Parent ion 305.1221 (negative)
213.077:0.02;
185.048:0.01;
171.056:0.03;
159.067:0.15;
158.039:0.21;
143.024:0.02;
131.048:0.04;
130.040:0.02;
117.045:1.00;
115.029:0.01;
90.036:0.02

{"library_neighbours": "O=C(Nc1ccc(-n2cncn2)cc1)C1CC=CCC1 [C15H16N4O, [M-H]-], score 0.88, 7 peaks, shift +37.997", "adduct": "[M-H]-", "formula": "C15H16F2N4O", "fragments": "159.067 C8H7N4-; 131.048 C9H7O-", "smiles": "O=C(Nc1ccc(-n2cncn2)cc1)C1CCC(F)(F)CC1", "name": "4,4-difluoro-N-[4-(1H-1,2,4-triazol-1-yl)phenyl]cyclohexane-1-carboxamide", "instrument": "Bruker timsTOF Pro 2", "collision_energy": "60 eV", "ccs": "173.0"}
